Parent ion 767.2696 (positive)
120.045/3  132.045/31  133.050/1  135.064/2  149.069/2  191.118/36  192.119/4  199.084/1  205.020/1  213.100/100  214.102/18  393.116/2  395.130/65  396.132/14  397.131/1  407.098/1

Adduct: [2M+Na]+
Formula: C19H18F2N4O2
Rdbe: 12
Smiles: CC(C)NC(=O)c1ccccc1NCc1noc(-c2ccc(F)cc2F)n1
Name: 2-({[5-(2,4-difluorophenyl)-1,2,4-oxadiazol-3-yl]methyl}amino)-N-(propan-2-yl)benzamide
Instrument: Bruker timsTOF Pro 2
Collision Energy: 60 eV
Ccs: 253.7
